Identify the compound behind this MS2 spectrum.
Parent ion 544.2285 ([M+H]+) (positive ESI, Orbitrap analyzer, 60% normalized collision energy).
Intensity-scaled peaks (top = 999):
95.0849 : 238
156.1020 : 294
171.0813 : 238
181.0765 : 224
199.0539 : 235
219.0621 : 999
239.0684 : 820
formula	C28H31F6NO3
smiles	O(c1ccc2ccc(C(C)N3C4CCC3CC(C(=O)O)C4)cc2c1C(F)(F)F)C1CCC(C(F)(F)F)CC1
name	Autotaxin modulator 1
